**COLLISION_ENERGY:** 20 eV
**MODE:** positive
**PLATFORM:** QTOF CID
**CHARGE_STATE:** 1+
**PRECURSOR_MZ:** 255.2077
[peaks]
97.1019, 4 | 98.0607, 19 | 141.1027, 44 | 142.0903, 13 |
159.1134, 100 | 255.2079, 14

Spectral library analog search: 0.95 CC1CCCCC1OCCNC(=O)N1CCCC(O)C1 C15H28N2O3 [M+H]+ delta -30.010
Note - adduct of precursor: [M+H]+
Candidate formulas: C14H26N2O2 (+3.9 ppm), C7H23FN8O (+10.0 ppm)
State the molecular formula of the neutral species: C14H26N2O2
SMILES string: C(=O)(NCCOC1CCCCC1C)N1CCCC1
Record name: N-{2-[(2-methylcyclohexyl)oxy]ethyl}pyrrolidine-1-carboxamide
